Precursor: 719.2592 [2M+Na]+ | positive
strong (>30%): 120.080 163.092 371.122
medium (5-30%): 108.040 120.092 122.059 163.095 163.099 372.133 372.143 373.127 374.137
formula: C17H21ClN4O2
precursor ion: C34H42Cl2N8NaO4+
smiles: COc1cc(-c2cn(CC(=O)NC3CCCCC3)nn2)ccc1Cl
instrument: Bruker timsTOF Pro 2
collision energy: 60 eV
ccs: 272.1
